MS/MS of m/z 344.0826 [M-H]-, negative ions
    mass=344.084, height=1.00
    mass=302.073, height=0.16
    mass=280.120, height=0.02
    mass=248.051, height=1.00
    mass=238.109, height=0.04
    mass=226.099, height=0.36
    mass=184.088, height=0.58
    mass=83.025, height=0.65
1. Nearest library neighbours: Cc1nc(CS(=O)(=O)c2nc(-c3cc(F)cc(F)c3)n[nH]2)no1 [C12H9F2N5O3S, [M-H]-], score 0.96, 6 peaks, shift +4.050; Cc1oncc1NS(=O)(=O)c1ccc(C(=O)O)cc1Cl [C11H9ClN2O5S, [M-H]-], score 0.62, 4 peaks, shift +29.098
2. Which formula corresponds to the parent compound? C15H15N5O3S
3. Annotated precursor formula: C15H14N5O3S-
4. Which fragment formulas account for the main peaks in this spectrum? 302.073 C13H12N5O2S-; 248.051 C11H10N3O2S-; 184.088 C11H10N3-; 83.025 C3H3N2O-
5. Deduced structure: Cc1nc(CS(=O)(=O)c2nc(-c3ccc4c(c3)CCC4)n[nH]2)no1
6. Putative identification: 3-({[3-(2,3-dihydro-1H-inden-5-yl)-1H-1,2,4-triazol-5-yl]sulfonyl}methyl)-5-methyl-1,2,4-oxadiazole
7. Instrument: Bruker timsTOF Pro 2
8. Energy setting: 20 eV
9. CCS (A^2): 185.9
